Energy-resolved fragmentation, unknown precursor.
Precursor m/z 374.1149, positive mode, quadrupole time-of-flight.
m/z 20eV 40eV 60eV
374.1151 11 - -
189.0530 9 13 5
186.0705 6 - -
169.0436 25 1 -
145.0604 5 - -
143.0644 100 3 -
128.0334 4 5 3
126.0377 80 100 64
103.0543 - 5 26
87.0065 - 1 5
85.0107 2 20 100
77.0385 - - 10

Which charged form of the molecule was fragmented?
[M+H]+
Assigned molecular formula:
C16H18F3N3O2S
Structure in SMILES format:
Cc1nc(CNC(=O)NC(C)c2ccc(OC(F)(F)F)cc2)c(C)s1
Identify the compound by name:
3-[(2,5-dimethyl-1,3-thiazol-4-yl)methyl]-1-[(1S)-1-[4-(trifluoromethoxy)phenyl]ethyl]urea
